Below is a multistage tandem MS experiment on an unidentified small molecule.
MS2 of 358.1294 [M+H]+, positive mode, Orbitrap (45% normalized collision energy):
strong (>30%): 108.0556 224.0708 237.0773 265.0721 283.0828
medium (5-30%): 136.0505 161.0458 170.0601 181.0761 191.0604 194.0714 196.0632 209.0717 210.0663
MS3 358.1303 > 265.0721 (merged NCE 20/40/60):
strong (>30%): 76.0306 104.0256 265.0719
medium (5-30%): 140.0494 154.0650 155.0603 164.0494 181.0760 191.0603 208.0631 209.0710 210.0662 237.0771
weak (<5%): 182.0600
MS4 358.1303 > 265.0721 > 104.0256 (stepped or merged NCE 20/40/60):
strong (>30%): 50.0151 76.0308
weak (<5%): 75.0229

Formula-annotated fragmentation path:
C20H16N5O2+ -(C6H7N)-> C14H9N4O2+ -(C7H5N4O)-> C7H4O+
Formula: C20H15N5O2
Smiles: O=C(Nc1ccccc1)c1cccc(C(=O)Nc2ccc3nncn3c2)c1
